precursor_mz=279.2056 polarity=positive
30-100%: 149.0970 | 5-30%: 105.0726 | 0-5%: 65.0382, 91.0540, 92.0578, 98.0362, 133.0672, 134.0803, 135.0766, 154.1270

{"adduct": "[M+H]+", "formula": "C16H26N2O2", "precursor_ion": "C16H27N2O2+", "smiles": "COc1c(C)cc(CN(C)C(=O)C(N)C(C)C)cc1C", "name": "2-amino-N-[(4-methoxy-3,5-dimethylphenyl)methyl]-N,3-dimethylbutanamide", "instrument": "Bruker timsTOF Pro 2", "collision_energy": "stepped 20/40 eV", "ccs": "171.6"}
